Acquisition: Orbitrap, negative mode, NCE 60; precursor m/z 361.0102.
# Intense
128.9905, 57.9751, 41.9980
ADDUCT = [M+Cl]-
FORMULA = C13H12ClFN4OS
FRAGMENTS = 41.9980 CNO-
SMILES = c1c(Cl)cc(F)cc1C(=O)NC1CN(c2nnc(C)s2)C1
